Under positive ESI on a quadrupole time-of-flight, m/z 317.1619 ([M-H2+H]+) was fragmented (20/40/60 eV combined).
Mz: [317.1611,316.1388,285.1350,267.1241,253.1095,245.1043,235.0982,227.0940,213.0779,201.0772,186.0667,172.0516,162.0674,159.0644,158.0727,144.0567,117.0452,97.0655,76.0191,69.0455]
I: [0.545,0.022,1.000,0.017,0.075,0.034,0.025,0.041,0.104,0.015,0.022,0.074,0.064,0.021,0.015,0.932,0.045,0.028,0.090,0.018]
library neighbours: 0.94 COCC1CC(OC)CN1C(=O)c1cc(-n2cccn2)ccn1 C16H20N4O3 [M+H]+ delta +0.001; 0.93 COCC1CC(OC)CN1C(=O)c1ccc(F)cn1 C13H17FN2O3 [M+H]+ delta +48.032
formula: C16H22N4O3
groups: amide, pyrazole
smiles: CCc1onc(C)c1CNC(=O)c1n[nH]c2c1CC(C)OC2C
